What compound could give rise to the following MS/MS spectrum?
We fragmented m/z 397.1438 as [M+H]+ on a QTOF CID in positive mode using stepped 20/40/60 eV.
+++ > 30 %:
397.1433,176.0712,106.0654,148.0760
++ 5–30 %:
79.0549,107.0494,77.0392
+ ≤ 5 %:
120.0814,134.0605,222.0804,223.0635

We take [M+H]+, so the intact neutral weighs 397.1438 - 1.0073 = 396.1365 Da.
Got 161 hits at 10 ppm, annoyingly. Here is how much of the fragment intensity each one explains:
C19H20N6O2S -0.8 ppm, 100%
C13H19F3N6O5 -1.0 ppm, 100%
C21H21ClN4O2 +3.1 ppm, 100%
Fragment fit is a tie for C21H21ClN4O2 and C19H20N6O2S. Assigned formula C21H21ClN4O2 (+3.1 ppm, RDBE 13).
Fragments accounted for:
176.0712 C10H10NO2+, loss of C11H12ClN3
148.0760 C9H10NO+, loss of C12H12ClN3O
120.0814 C8H10N+, loss of C13H12ClN3O2
106.0654 C7H8N+, loss of C14H14ClN3O2
79.0549 C6H7+, loss of C15H15ClN4O2
77.0392 C6H5+, loss of C15H17ClN4O2; phenyl
Suggested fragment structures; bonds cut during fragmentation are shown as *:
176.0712 *C(=O)c1cc(NC(C)=O)ccc1C
148.0760 *c1cc(NC(C)=O)ccc1C
106.0654 *Nc1ccc(C)c(*)c1
79.0549 *c1ccc(*)cc1
Matched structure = N-[1-(4-chlorophenyl)-3,4-dimethyl-1H-pyrazol-5-yl]-5-acetamido-2-methylbenzamide, C21H21ClN4O2, CC(=O)Nc1ccc(C)c(C(=O)Nc2c(C)c(C)nn2-c2ccc(Cl)cc2)c1
